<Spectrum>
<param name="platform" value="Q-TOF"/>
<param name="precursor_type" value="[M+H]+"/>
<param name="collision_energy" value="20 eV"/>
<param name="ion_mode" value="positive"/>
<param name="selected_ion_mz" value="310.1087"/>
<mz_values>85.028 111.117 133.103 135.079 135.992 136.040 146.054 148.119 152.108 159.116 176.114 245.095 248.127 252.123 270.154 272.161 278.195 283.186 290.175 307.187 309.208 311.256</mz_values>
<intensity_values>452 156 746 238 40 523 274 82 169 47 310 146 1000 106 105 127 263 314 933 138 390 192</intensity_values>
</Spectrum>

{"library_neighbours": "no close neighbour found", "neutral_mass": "309.1010", "formula": "C13H18F3NO2S", "smiles": "Cc1cc(C)c(C)c(S(=O)(=O)N(C)CC(F)(F)F)c1C"}
